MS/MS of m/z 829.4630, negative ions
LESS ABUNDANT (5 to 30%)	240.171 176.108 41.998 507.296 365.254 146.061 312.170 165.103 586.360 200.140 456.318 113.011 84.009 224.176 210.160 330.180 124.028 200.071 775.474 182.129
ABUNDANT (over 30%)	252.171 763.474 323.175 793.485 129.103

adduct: [M+Cl]-
neutral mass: 794.4942
formula: C43H66N6O8
fragments: 793.485 C43H65N6O8-, 763.474 C42H63N6O7-, 252.171 C13H22N3O2-, 240.171 C12H22N3O2-, 129.103 C6H13N2O-
diagnostic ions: 41.998 = cyanate
rdbe: 14
groups: ester, amide, alcohol, methoxy, tertiary amine, benzene ring
smiles: c1cc(C(=O)NC(Cc2ccccc2)C(=O)NC(C)C(=O)NC(CC(C)C)C(=O)NC(CCCCN(CC)CC)C(=O)NC(CO)C(=O)OC)ccc1C(C)(C)C
instrument: Orbitrap ID-X, MSn scans merged into one pseudo-MS2
collision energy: NCE 20/30/40/60 merged
